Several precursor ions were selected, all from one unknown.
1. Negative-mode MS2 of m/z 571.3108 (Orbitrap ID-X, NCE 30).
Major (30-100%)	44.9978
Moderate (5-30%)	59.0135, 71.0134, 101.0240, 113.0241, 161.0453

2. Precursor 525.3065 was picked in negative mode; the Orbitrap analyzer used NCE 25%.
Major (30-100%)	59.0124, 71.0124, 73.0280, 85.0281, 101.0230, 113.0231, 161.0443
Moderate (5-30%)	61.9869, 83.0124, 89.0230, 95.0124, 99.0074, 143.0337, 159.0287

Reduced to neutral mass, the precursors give 526.3126 from 571.3108 as [M+HCOO]-, 526.3138 from 525.3065 as [M-H]-.
Q: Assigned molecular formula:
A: C28H46O9
Q: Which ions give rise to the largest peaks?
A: from the [M+HCOO]- precursor, 161.0453 C6H9O5-; 113.0241 C5H5O3-; 101.0240 C4H5O3-; 71.0134 C3H3O2-; 44.9978 CHO2-
Q: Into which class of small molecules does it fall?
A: Lipids and lipid-like molecules > Prenol lipids > Terpene glycosides
Q: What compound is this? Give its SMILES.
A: CC(=O)OC(COC1OC(CO)C(O)C(O)C1O)C1(C)C=C2CCC3C(C)(C)C(O)CCC3(C)C2CC1
